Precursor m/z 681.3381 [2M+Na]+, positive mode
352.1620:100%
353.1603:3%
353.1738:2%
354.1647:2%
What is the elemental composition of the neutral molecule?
C18H23N3O3
Equivalents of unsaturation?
9
Which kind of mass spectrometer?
Bruker timsTOF Pro 2
Collision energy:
20 eV
Collision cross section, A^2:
250.9
